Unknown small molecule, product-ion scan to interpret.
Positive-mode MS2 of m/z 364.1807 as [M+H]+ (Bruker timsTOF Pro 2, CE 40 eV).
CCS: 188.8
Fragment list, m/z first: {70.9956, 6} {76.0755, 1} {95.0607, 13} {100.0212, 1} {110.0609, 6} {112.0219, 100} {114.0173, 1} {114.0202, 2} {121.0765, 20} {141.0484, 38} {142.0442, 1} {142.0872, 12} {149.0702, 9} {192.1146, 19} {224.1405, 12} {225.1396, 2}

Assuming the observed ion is [M+H]+, M is 364.1807 - 1.0073 = 363.1734 Da.
formula_candidates=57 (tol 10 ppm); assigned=C17H25N5O2S; error=+1.5 ppm; rdbe=8
MS2 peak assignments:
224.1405 C11H18N3O2+, loss of C6H8N2S
192.1146 C10H14N3O+, loss of C7H12N2OS
142.0872 C7H12NO2+, loss of C10H14N4S
141.0484 C6H9N2S+, loss of C11H17N3O2
121.0765 C7H9N2+, loss of C10H17N3O2S
112.0219 C5H6NS+, loss of C12H20N4O2
95.0607 C5H7N2+, loss of C12H19N3O2S
Each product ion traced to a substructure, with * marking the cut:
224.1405 *C1CC(=O)N(CCOC)C1c1cnn(C)c1
142.0872 *C1CC(=O)N(CCOC)C1*
141.0484 *CNCc1cnc(C)s1
112.0219 *Cc1cnc(C)s1
The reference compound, COCCN1C(=O)CC(CNCc2cnc(C)s2)C1c1cnn(C)c1, has the formula C17H25N5O2S.
